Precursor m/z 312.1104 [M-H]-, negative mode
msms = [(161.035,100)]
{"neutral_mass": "313.1175", "formula": "C15H15N5O3", "fragments": "161.035 C8H5N2O2-", "smiles": "Cc1cc(NC(=O)CCn2c(=O)[nH]c(=O)c3ccccc32)[nH]n1", "instrument": "Bruker timsTOF Pro 2", "collision_energy": "20/40/60 eV combined", "ccs": "177.4"}
